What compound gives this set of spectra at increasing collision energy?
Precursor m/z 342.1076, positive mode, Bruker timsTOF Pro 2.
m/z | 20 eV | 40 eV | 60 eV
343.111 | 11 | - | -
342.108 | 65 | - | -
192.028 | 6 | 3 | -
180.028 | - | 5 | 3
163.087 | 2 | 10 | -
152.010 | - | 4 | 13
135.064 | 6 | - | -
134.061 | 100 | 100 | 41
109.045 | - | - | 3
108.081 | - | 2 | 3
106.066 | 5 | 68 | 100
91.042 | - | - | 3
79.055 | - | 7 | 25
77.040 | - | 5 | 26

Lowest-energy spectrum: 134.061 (C8H8NO+) on top. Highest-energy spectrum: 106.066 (C7H8N+) on top.
So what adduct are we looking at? [M+H]+. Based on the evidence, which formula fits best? C18H16FN3OS. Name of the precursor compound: N-{[4-(2-fluorophenyl)-1,3-thiazol-2-yl]methyl}-2,6-dimethylpyridine-3-carboxamide. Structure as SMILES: c1(F)ccccc1-c1csc(CNC(=O)c2ccc(C)nc2C)n1.
